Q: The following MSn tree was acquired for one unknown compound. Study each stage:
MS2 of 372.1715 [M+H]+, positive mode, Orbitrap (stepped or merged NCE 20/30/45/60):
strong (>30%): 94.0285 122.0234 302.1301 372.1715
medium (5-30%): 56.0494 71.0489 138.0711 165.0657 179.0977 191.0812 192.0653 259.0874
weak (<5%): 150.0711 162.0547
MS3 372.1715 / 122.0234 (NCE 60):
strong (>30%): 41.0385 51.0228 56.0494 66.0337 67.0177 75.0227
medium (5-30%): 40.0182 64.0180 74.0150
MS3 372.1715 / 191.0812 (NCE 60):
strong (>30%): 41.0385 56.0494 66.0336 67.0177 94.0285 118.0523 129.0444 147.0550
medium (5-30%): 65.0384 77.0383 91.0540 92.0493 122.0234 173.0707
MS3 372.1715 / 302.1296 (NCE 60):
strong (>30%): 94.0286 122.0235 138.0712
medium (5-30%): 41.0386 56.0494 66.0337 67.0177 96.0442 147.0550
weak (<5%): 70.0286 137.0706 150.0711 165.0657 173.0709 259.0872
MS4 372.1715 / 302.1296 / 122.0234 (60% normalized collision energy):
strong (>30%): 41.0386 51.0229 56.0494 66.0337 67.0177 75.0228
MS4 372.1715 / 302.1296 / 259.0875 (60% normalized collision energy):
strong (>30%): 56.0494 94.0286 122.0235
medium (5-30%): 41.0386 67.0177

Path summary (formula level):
C20H23FN3O3+, minus C14H19FN2O gives C6H4NO2+
C20H23FN3O3+, minus C10H12FNO gives C10H11N2O2+
C20H23FN3O3+, minus C4H6O gives C16H17FN3O2+, minus C10H13FN2 gives C6H4NO2+
C20H23FN3O3+, minus C4H6O gives C16H17FN3O2+, minus C2H5N gives C14H12FN2O2+
{"formula": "C20H22FN3O3", "smiles": "C(=O)(c1ccnc(OC2CCOC2)c1)N1CCN(c2ccc(F)cc2)CC1"}
